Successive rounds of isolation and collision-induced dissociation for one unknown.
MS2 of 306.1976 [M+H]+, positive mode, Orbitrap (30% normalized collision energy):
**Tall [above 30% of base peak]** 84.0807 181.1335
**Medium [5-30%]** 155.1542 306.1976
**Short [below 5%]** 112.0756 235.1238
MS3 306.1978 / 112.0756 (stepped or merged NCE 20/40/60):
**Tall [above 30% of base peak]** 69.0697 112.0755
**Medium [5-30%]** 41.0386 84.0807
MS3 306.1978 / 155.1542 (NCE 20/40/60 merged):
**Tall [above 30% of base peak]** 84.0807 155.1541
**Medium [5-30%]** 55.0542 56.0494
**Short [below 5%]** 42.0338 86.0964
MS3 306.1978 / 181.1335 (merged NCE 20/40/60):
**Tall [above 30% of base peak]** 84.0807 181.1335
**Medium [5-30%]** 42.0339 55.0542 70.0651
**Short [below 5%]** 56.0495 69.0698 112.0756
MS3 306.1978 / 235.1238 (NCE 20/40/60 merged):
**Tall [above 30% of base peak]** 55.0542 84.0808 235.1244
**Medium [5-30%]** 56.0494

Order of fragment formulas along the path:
C17H25FN3O+, minus C11H15FN2 gives C6H10NO+
C17H25FN3O+, minus C8H6FNO gives C9H19N2+
C17H25FN3O+, minus C7H8FN gives C10H17N2O+
C17H25FN3O+, minus C4H9N gives C13H16FN2O+
{"formula": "C17H24FN3O", "smiles": "Cc1c(F)cccc1NC(=O)N1CCC(CN2CCCC2)C1"}
